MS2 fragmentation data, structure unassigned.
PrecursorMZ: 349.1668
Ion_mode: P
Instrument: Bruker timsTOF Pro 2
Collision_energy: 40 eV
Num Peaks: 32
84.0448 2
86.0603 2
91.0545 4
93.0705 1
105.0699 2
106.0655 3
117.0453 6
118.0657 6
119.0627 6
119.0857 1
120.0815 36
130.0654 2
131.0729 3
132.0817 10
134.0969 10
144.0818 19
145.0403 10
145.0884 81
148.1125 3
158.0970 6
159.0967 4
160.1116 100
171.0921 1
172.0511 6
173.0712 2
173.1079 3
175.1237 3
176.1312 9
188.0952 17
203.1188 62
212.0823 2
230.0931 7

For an [M+H]+ ion, the uncharged species has mass 349.1668 - 1.0073 = 348.1595 Da.
60 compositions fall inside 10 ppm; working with C20H20N4O2 (+2.6 ppm; RDBE 13).
Diagnostic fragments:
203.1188 C12H15N2O+, loss of C8H6N2O
188.0952 C11H12N2O+, loss of C9H9N2O
160.1116 C11H14N+, loss of C9H7N3O2
145.0884 C10H11N+, loss of C10H10N3O2
145.0403 C8H5N2O+, loss of C12H16N2O
144.0818 C10H10N+, loss of C10H11N3O2
120.0815 C8H10N+, loss of C12H11N3O2
For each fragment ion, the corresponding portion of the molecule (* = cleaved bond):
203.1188 *C(=O)N1Cc2ccccc2N(C)CC1C
160.1116 *Cc1ccccc1N(C)CC(*)C
145.0884 *c1ccccc1N(C)CC(*)C
145.0403 *C(=O)Nc1ccc(C#N)cc1
Candidate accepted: c1(NC(=O)C(=O)N2Cc3ccccc3N(C)CC2C)ccc(C#N)cc1, C20H20N4O2.
